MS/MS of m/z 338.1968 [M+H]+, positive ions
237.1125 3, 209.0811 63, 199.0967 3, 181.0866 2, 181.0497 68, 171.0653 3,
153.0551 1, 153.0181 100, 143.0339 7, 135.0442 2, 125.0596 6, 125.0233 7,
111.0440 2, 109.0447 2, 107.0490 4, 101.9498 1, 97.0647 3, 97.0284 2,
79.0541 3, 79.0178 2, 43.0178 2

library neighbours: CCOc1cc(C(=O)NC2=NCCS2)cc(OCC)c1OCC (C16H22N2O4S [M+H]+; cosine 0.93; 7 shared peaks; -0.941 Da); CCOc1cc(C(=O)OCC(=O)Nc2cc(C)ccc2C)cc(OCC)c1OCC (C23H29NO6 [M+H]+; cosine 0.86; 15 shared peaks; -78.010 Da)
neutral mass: 337.1889
candidate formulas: C11H27N7O3S (-0.3 ppm), C18H27NO5 (+1.8 ppm), C11H25ClFN9 (-3.0 ppm), C13H28ClN5O3 (+4.3 ppm), C12H28N5O4P (+4.8 ppm); 12 CHNOPSFCl formulas within 5 ppm
formula: C18H27NO5
smiles: CCOc1cc(C(=O)NCC2CCCO2)cc(OCC)c1OCC
instrument: Orbitrap ID-X
collision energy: NCE 60%
